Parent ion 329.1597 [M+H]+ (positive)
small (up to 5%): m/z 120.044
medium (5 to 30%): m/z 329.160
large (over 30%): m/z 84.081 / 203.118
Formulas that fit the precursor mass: C12H29ClN4S2 (+0.6 ppm), C14H26F2O4S (+1.3 ppm), C17H20N4O3 (-3.4 ppm), C16H28Cl2F2 (-3.6 ppm); 23 CHNOPSFCl formulas within 5 ppm. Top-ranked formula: C17H20N4O3. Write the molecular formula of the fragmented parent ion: C17H21N4O3+. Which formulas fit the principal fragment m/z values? 203.118 C12H15N2O+, 120.044 C7H6NO+, 84.081 C5H10N+. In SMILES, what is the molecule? O=C(Cc1cccnc1)N1CCCC(Oc2nccnc2OC)C1. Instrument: Orbitrap ID-X. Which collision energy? NCE 20%.
